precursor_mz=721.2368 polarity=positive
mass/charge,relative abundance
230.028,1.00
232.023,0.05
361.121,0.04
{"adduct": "[2M+H]+", "formula": "C18H20N2O4S", "rdbe": "10", "smiles": "COCC1CN(C(=O)c2cccc(NC(=O)c3cccs3)c2)CCO1", "instrument": "Bruker timsTOF Pro 2", "collision_energy": "60 eV", "ccs": "259.1"}
